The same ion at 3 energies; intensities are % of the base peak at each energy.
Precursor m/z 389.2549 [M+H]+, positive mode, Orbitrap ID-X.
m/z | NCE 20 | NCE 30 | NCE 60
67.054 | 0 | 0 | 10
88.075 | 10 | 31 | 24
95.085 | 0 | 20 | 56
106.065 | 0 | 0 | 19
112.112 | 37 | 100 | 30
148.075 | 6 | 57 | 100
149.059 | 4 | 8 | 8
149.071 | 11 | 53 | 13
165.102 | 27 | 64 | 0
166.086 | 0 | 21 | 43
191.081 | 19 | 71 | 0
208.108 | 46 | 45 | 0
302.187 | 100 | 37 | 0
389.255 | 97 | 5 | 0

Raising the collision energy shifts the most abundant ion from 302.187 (C17H24N3O2+) to 148.075 (C9H10NO+).
1. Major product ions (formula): 302.187 C17H24N3O2+, 208.108 C10H14N3O2+, 191.081 C10H11N2O2+, 166.086 C9H12NO2+, 165.102 C9H13N2O+, 149.071 C8H9N2O+, 148.075 C9H10NO+, 112.112 C7H14N+
2. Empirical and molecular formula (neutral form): C21H32N4O3
3. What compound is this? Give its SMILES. CC(=O)Nc1cccc(CNC(=O)NCC2(N3CCOCC3)CCCCC2)c1
